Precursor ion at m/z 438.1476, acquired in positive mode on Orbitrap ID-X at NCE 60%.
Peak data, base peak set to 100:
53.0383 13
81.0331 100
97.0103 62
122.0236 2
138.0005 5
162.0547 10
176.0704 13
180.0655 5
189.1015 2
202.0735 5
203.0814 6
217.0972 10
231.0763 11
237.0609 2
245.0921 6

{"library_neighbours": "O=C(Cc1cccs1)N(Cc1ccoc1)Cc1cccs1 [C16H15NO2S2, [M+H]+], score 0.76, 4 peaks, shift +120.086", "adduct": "[M+H]+", "formula": "C23H23N3O4S", "groups": "amide; methoxy; benzene ring; furan; thiophene; pyrazole", "smiles": "COc1ccc(OC)c(-c2cc(C(=O)N(Cc3ccsc3)Cc3ccco3)n(C)n2)c1"}
